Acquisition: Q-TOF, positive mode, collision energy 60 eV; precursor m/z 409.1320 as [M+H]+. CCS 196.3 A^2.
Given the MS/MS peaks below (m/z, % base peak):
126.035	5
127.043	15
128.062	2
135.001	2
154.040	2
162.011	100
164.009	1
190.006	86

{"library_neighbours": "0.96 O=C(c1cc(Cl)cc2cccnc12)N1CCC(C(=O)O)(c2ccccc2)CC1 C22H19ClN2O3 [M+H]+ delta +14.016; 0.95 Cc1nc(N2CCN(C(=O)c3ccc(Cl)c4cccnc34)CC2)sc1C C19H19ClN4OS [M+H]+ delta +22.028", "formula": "C23H21ClN2O3", "groups": "ester; amide; methoxy; benzene ring; pyridine; piperidine; aryl chloride", "smiles": "COC(=O)C1(c2ccccc2)CCN(C(=O)c2cc(Cl)cc3cccnc23)CC1"}
